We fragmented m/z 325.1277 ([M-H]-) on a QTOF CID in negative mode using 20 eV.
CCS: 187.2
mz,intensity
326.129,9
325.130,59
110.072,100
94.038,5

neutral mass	326.1354
candidate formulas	C13H22N6S2 (+0.7 ppm), C15H17F3N4O (-1.4 ppm), C10H23FN6OS2 (-2.8 ppm), C12H19ClN8O (-6.3 ppm), C17H18N4O3 (-8.9 ppm); 50 CHNOPSFCl formulas within 10 ppm
formula	C15H17F3N4O
fragments	110.072 C5H8N3-
smiles	CC(C)c1nncn1CCNC(=O)c1ccc(C(F)(F)F)cc1
